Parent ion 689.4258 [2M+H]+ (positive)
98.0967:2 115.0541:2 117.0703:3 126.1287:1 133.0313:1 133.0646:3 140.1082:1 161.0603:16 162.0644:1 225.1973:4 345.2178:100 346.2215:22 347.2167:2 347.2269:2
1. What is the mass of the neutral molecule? 344.2100
2. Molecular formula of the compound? C20H28N2O3
3. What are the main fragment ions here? 345.2178 C20H29N2O3+, 161.0603 C10H9O2+, 117.0703 C9H9+
4. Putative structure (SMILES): CC1CN(C2CCN(C(=O)c3ccccc3OC3CC3)CC2)CCO1
5. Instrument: Bruker timsTOF Pro 2
6. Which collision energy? 20/40/60 eV combined
7. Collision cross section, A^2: 264.8
